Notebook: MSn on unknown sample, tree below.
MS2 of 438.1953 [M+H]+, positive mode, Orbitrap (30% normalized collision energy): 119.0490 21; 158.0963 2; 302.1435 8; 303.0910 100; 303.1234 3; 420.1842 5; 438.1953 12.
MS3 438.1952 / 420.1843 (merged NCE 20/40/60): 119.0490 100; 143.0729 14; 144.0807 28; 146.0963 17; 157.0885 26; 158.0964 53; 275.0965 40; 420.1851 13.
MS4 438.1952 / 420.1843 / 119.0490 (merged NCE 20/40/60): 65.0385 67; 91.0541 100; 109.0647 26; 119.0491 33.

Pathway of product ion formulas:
C23H28N5O2S+, minus H2O gives C23H26N5OS+, minus C15H19N5S gives C8H7O+
FORMULA: C23H27N5O2S
SMILES: Cn1c(CNC(=O)c2cccc(C)c2)nnc1SCC(=O)Nc1c(C)cccc1CC
